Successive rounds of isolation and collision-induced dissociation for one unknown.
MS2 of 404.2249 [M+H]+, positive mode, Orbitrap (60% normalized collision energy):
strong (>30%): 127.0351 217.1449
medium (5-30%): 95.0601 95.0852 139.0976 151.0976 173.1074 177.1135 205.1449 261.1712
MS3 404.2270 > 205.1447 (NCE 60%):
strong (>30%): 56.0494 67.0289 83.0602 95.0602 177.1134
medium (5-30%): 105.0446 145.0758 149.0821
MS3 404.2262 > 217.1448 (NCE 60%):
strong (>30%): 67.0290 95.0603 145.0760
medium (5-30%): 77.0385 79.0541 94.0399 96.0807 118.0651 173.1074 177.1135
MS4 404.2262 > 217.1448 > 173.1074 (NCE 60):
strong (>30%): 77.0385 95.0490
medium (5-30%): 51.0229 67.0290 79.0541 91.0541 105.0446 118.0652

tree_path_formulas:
C21H28F2N5O+ -(C10H11F2NO)-> C11H17N4+
C21H28F2N5O+ -(C9H11F2NO)-> C12H17N4+ -(CH4N2)-> C11H13N2+
Give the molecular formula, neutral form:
C21H27F2N5O
Annotation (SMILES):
CCNc1cc(N2CCCC(CCC(=O)NCc3cc(F)cc(F)c3)C2)ncn1
